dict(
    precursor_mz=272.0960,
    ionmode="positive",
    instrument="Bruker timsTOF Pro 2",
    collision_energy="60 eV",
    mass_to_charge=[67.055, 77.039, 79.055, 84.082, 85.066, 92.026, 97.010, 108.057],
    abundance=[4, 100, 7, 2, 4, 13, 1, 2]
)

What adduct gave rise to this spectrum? [M+H]+
Give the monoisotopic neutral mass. 271.0878
Formula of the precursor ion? C12H18NO4S+
Formula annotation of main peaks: 92.026 C6H4O+, 85.066 C5H9O+, 79.055 C6H7+, 77.039 C6H5+, 67.055 C5H7+
Annotation, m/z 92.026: C6H4O+
Loss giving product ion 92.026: C6H14NO3S
Any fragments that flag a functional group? 77.039 = phenyl
Formula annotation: C12H17NO4S
Ring/double-bond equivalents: 5
Annotated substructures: methoxy, sulfonamide, benzene ring
Report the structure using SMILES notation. COc1ccccc1S(=O)(=O)NC1CCCOC1
